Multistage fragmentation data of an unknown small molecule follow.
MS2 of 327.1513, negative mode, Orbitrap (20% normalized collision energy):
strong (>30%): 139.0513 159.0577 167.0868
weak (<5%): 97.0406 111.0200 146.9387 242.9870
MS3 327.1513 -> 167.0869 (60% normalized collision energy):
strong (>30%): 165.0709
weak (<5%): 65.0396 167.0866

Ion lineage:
C19H20FN2O2- -(C6H9FN2O2)-> C13H11-
Question: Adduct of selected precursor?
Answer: [M-H]-
Question: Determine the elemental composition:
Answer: C19H21FN2O2
Question: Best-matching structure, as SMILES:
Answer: CC(NC(=O)C(c1ccccc1)c1ccccc1)C(=O)NCCF
